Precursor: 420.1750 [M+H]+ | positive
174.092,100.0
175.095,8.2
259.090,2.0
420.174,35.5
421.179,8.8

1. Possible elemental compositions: C18H30ClF4NOS (+1.1 ppm), C24H25N3O2S (+2.3 ppm), C18H36Cl2FNS2 (+6.4 ppm), C17H32Cl2FNO5 (+8.5 ppm); 145 CHNOPSFCl formulas within 10 ppm
2. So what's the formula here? C24H25N3O2S
3. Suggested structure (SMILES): Cc1ccc(-c2nc(CC(=O)NCc3ccc(N4CCCC4=O)cc3)cs2)c(C)c1
4. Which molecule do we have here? 2-[2-(2,4-dimethylphenyl)-1,3-thiazol-4-yl]-N-{[4-(2-oxopyrrolidin-1-yl)phenyl]methyl}acetamide
5. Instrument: Bruker timsTOF Pro 2
6. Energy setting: 20 eV
7. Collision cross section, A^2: 198.5
